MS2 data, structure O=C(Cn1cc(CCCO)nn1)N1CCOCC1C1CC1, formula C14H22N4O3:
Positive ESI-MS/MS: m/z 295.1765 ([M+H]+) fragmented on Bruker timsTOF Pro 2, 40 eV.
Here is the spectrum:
140.1082   0.25 <C8H14NO+>, 140.0717   0.10 <C7H10NO2+>, 126.0922   0.13 <C7H12NO+>, 122.0614   0.07 <C7H8NO+>, 112.0769   0.95 <C6H10NO+>, 101.0712   0.08, 98.0973   0.08 <C6H12N+>, 98.0607   0.21 <C5H8NO+>, 96.0822   0.10 <C6H10N+>, 94.0659   0.39 <C6H8N+>, 86.0607   0.11 <C4H8NO+>, 85.0525   0.27, 84.0815   0.09 <C5H10N+>, 84.0452   0.17 <C4H6NO+>, 83.0498   1.00 <C5H7O+>, 82.0657   0.20 <C5H8N+>, 81.0699   0.08 <C6H9+>, 80.0500   0.08 <C5H6N+>, 79.0543   0.10 <C6H7+>, 72.0451   0.14 <C3H6NO+>
